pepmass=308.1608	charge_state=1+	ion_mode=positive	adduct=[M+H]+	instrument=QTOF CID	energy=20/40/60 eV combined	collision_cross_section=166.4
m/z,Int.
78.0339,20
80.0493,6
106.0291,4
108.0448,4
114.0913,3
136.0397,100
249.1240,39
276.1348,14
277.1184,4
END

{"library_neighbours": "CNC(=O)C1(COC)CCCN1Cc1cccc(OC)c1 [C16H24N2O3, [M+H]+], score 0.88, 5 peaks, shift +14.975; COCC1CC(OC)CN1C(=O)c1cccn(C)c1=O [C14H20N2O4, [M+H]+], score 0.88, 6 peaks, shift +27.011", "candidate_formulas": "C15H21N3O4 (+1.0 ppm), C13H23F2N3OS (+1.7 ppm), C18H20F3N (-4.1 ppm), C10H21F4N3O3 (+5.3 ppm), C14H24F2NO2P (+7.3 ppm); 22 CHNOPSFCl formulas within 10 ppm", "formula": "C15H21N3O4", "precursor_ion": "C15H22N3O4+", "groups": "amide; methoxy; pyridine; pyrrolidine", "smiles": "CNC(=O)C1(COC)CCCN1C(=O)c1cccnc1OC"}
